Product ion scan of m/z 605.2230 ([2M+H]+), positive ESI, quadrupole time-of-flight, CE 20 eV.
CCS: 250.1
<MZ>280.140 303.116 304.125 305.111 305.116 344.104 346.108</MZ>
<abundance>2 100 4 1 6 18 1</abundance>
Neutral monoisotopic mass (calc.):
302.1089
What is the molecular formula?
C16H18N2O2S
